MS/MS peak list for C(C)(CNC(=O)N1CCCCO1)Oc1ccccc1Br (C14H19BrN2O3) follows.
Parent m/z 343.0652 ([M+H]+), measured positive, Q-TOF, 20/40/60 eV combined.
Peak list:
86.061 22 C4H8NO+
88.077 8 C4H10NO+
114.056 18 C5H8NO2+
128.108 4
171.113 100 C8H15N2O2+
343.066 15 C14H20BrN2O3+
Ion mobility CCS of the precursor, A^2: 166.3
